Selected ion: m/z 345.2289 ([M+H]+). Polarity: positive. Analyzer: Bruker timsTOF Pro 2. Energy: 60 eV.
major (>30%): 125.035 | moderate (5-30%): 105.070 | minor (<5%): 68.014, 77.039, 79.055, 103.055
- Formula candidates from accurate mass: C11H30ClFN8O (+0.3 ppm), C19H28N4O2 (+1.2 ppm), C14H31F3N4S (-1.5 ppm); 23 CHNOPSFCl formulas within 10 ppm
- Candidate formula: C19H28N4O2
- SMILES: CCC(CC)(CNC(=O)c1cc(O)n(C)n1)NC(C)c1ccccc1
